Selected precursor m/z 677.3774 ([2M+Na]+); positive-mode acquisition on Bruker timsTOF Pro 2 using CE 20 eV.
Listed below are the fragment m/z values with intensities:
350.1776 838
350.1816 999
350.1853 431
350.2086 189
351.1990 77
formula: C19H25N3O2
